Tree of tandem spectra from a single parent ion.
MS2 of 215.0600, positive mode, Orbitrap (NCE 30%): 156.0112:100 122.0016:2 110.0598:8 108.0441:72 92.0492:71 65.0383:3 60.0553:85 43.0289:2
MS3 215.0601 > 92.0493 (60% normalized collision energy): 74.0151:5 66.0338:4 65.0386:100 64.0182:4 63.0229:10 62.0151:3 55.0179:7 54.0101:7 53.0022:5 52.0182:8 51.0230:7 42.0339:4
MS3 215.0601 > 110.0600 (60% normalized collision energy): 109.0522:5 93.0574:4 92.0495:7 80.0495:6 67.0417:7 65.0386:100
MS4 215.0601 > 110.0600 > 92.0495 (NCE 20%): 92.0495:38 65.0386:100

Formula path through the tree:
C7H11N4O2S+ -(CH5N3O2S)-> C6H6N+
ADDUCT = [M+H]+
FORMULA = C7H10N4O2S
SMILES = NC(N)=NS(=O)(=O)c1ccc(N)cc1
NAME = sulfaguanidine
